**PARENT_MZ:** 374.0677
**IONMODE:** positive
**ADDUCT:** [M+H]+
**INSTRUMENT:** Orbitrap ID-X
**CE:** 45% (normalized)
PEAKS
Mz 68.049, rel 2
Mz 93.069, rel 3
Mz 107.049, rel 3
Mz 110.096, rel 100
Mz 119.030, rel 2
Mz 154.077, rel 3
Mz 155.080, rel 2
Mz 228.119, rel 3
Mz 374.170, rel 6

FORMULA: C15H18BrF2N3O
PRECURSOR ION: C15H19BrF2N3O+
FRAGMENTS: 110.096 C7H12N+, 93.069 C7H9+
SMILES: O=C(C1CC(F)(F)C1)N1C2CCC1CC(n1cc(Br)cn1)C2
